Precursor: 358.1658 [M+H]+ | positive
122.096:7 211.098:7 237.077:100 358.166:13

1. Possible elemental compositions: C21H19N5O (-1.2 ppm), C11H25FN5O5P (+2.2 ppm), C10H21F2N7O5 (+3.6 ppm), C12H28ClN5O3S (-4.5 ppm), C15H24ClN5O3 (+4.9 ppm); 27 CHNOPSFCl formulas within 5 ppm
2. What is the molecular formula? C21H19N5O
3. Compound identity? 1-(3,4-DIMETHYLPHENYL)-3-[2-(PYRIDIN-4-YL)IMIDAZO[1,2-A]PYRIDIN-3-YL]UREA
4. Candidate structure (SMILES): N(C(=O)Nc1ccc(C)c(C)c1)c1c(-c2ccncc2)nc2ccccn12
5. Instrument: Orbitrap ID-X
6. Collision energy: NCE 30
